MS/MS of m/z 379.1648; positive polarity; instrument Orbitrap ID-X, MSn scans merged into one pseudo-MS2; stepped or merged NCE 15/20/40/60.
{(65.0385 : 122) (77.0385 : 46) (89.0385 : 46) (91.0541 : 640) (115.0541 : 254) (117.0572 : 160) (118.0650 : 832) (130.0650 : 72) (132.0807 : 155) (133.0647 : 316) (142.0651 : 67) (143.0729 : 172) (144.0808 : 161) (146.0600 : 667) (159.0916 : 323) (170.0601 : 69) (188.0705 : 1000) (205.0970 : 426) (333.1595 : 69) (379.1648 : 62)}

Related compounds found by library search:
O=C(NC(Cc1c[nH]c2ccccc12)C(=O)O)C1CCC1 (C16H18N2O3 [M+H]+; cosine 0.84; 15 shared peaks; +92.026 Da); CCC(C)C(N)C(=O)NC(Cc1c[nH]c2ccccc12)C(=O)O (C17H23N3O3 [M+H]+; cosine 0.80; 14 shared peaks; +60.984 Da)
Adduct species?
[M+H]+
Formulas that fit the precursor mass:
C17H23ClN6O2 (+1.1 ppm), C22H22N2O4 (-1.1 ppm), C15H24F6N2S (+2.9 ppm); 46 CHNOPSFCl formulas within 5 ppm
What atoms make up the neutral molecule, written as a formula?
C22H22N2O4
Top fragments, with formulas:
205.0970 C11H13N2O2+, 188.0705 C11H10NO2+, 146.0600 C9H8NO+, 118.0650 C8H8N+, 91.0541 C7H7+
Going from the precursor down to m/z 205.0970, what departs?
C11H10O2
Diagnostic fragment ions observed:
159.0916 = tryptophan immonium; 91.0541 = benzyl/tropylium
In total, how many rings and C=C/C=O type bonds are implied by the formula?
13
Classification:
Organic acids and derivatives / Carboxylic acids and derivatives
Predicted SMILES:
c12ccccc1[nH]cc2CC(NC(=O)CCc1ccc2c(c1)CCO2)C(=O)O
